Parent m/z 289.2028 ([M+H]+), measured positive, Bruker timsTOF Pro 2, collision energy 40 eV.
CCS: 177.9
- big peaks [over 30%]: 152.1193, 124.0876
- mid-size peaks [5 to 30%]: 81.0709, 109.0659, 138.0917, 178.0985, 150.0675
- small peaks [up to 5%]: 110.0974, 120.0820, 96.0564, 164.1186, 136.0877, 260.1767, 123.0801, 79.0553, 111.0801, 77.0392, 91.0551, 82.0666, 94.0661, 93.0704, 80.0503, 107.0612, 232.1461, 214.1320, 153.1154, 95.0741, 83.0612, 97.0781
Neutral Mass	288.1950
Precursor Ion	C16H25N4O+
Fragments	178.0985 C9H12N3O+, 152.1193 C8H14N3+, 150.0675 C7H8N3O+, 138.0917 C8H12NO+, 124.0876 C6H10N3+, 110.0974 C7H12N+, 109.0659 C7H9O+, 81.0709 C6H9+
Formula	C16H24N4O
Rdbe	7
Groups	amide, secondary amine, piperidine, pyrazole
Smiles	CCn1nc(NC(=O)C2CC23CCNCC3)cc1C1CC1
